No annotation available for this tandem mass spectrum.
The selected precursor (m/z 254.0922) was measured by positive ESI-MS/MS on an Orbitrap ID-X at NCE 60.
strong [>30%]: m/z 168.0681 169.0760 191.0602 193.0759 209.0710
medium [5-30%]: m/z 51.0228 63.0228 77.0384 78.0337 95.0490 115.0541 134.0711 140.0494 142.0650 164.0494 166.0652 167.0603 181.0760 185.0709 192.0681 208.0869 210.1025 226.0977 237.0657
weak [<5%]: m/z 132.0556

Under [M+H]+, neutral M equals 254.0922 - 1.0073 = 253.0849 Da.
Within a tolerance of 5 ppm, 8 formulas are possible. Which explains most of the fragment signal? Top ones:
C14H11N3O2 -0.8 ppm, 100%
C6H13ClFN7O -1.9 ppm, 38%
C9H12ClN7 +2.6 ppm, 15%
C7H11N9S -3.5 ppm, 8%
C9H11F4N3O +4.3 ppm, 9%
Only C14H11N3O2 explains m/z 193.0759, assigning it to C13H9N2+; C6H13ClFN7O does not.
With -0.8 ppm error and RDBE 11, C14H11N3O2 fits the fragments better than the alternatives.
So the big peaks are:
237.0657 C14H9N2O2+, loss of ammonia (H3N)
208.0869 C13H10N3+, loss of formic acid (or H2O + CO) (CH2O2)
193.0759 C13H9N2+, loss of CH3NO2
192.0681 C13H8N2+, loss of CH4NO2
191.0602 C13H7N2+, loss of CH5NO2
Observed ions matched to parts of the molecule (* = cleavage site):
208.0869 *c1cnc2c(c1)c(C)nn2-c1ccccc1
ID: c1(C)nn(-c2ccccc2)c2ncc(C(=O)O)cc12  FORMULA: C14H11N3O2
